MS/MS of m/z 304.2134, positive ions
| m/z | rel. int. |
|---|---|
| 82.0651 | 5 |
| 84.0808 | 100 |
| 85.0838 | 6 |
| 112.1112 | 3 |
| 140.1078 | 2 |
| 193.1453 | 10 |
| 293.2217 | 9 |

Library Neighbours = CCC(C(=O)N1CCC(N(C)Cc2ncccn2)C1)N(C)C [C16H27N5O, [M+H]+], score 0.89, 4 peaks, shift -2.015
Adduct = [M+H]+
Formula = C16H25N5O
Fragments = 193.1453 C10H17N4+, 84.0808 C5H10N+, 82.0651 C5H8N+
Diagnostic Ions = 84.0808 = tetrahydropyridinium (piperidine type)
Smiles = CN1CCCC1C(=O)N1CCC(c2nnc3n2CCC3)CC1
Name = 1-(1-methylpyrrolidine-2-carbonyl)-4-{5H,6H,7H-pyrrolo[2,1-c][1,2,4]triazol-3-yl}piperidine
Instrument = Bruker timsTOF Pro 2
Collision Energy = 40 eV
Ccs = 168.3
